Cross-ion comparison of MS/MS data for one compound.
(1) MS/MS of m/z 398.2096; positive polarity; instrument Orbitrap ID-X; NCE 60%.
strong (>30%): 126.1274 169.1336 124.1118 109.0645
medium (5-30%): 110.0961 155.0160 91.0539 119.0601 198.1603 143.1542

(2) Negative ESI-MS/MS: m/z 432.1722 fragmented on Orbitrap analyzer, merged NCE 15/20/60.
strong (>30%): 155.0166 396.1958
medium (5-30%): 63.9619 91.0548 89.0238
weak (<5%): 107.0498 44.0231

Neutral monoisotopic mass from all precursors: 397.2023 from 398.2096 as [M+H]+, 397.2028 from 432.1722 as [M+Cl]-.
Formula	C19H31N3O4S
Fragments	from the [M+H]+ precursor, 169.1336 C9H17N2O+; 126.1274 C8H16N+; 124.1118 C8H14N+; 110.0961 C7H12N+; 109.0645 C7H9O+
Smiles	Cc1ccc(S(=O)(=O)NC(C(=O)NCC2(C)CCN(C)CC2)C(C)O)cc1
